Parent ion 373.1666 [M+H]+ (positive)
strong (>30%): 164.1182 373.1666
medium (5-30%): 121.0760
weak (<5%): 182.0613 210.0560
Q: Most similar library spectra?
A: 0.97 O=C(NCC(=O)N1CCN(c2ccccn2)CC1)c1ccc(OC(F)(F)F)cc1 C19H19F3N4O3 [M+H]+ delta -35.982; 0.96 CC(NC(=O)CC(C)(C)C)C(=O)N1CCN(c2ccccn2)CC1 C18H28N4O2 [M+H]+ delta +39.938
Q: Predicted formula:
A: C19H21FN4O3
Q: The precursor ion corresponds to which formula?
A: C19H22FN4O3+
Q: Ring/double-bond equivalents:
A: 11
Q: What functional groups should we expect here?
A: amide, benzene ring, pyridine, piperazine, aryl fluoride
Q: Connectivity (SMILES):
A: O=C(COc1ccc(F)cc1)NCC(=O)N1CCN(c2ccccn2)CC1
Q: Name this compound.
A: 2-(4-FLUOROPHENOXY)-N-{2-OXO-2-[4-(PYRIDIN-2-YL)PIPERAZIN-1-YL]ETHYL}ACETAMIDE
Q: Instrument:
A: Orbitrap ID-X
Q: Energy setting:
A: NCE 20
